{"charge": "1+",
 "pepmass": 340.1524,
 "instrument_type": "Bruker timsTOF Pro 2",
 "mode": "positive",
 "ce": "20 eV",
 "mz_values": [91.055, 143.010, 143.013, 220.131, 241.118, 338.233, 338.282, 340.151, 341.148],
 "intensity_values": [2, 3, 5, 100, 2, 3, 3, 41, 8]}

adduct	[M+Na]+
formula	C18H23NO4
fragments	220.131 C11H19NNaO2+, 143.013 C9H3O2+
smiles	CC(NC(=O)COC(=O)c1ccccc1O)C1CC2CCC1C2
